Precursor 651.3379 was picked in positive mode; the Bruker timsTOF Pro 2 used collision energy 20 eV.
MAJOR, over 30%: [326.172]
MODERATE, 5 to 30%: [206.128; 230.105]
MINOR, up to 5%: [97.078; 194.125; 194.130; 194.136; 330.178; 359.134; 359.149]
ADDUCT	[2M+H]+
FORMULA	C16H19N7O
FRAGMENTS	326.172 C16H20N7O+, 230.105 C11H12N5O+, 206.128 C11H16N3O+
GROUPS	lactam, nitrile, pyrazole
SMILES	Cc1c(C2C(CNc3cnc(C#N)cn3)CC(=O)N2C)cnn1C
